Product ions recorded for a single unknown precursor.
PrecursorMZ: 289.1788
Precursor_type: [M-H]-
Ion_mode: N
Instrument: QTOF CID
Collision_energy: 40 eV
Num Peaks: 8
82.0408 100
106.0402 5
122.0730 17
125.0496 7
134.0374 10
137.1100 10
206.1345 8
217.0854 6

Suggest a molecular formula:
C14H22N6O
Structure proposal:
Cc1nn(C(C)(C)C)cc1C(C)NC(=O)c1cnnn1C
Common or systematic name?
N-[1-(1-tert-butyl-3-methyl-1H-pyrazol-4-yl)ethyl]-1-methyl-1H-1,2,3-triazole-5-carboxamide
